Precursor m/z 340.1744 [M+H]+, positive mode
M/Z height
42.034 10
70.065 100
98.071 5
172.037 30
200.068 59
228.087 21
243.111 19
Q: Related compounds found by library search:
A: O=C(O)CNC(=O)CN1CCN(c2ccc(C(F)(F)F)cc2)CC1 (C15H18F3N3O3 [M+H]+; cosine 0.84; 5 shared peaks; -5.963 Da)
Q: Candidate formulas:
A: C16H20F3N5 (+0.1 ppm), C11H26FN7S2 (-1.2 ppm), C21H25NOS (+4.2 ppm); 14 CHNOPSFCl formulas within 5 ppm
Q: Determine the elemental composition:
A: C16H20F3N5
Q: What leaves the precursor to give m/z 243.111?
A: C4H7N3
Q: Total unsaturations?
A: 8
Q: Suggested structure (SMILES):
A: Cc1nnc(CN2CCN(c3cccc(C(F)(F)F)c3)CC2)n1C
Q: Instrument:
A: Orbitrap ID-X
Q: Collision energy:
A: NCE 60
